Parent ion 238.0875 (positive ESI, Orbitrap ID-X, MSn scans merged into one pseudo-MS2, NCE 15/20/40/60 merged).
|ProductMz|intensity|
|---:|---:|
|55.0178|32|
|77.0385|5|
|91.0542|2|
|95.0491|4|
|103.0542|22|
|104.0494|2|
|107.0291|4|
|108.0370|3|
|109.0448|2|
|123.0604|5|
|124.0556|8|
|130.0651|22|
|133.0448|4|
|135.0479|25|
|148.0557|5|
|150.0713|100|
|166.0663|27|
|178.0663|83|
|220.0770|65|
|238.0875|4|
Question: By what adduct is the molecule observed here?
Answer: [M+H]+
Question: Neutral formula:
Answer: C12H12FNO3
Question: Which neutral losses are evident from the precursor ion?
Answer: H2O (water) to 220.0770; C2H4O2 (acetic acid) to 178.0663
Question: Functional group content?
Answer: carboxylic acid, lactam, benzene ring, aryl fluoride
Question: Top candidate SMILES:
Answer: O=C(O)CCN1C(=O)CCc2cc(F)ccc21
